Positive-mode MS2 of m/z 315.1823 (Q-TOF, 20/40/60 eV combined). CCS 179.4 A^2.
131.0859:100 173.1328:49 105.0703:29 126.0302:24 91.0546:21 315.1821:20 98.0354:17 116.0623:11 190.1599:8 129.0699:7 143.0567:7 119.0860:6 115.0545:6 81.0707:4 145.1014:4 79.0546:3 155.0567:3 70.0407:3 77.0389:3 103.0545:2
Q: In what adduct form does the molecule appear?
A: [M+H]+
Q: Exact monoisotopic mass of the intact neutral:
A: 314.1743
Q: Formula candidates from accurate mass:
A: C17H22N4O2 (+2.4 ppm), C12H22F4N4O (+6.5 ppm), C12H20F2N8 (-9.2 ppm); 28 CHNOPSFCl formulas within 10 ppm
Q: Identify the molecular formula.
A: C17H22N4O2
Q: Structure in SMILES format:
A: CCC1C(c2ccc(C)cc2)CCN1C(=O)Cn1cn[nH]c1=O
